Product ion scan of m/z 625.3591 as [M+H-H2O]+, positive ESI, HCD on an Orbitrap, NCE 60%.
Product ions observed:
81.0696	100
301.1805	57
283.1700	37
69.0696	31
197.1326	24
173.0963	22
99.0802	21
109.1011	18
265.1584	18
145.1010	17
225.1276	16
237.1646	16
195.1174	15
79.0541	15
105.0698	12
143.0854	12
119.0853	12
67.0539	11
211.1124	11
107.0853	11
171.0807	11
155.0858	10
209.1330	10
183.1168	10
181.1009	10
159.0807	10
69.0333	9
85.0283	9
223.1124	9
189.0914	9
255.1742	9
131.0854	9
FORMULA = C33H54O12
SMILES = CC(C)(CCC(O)C(C)(O)C1CCC2(O)C3=CC(=O)C4CC(O)C(O)CC4(C)C3CCC12C)OC1OC(CO)C(O)C(O)C1O
REPORTED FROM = Rhaponticum carthamoides, Pfaffia iresinoides
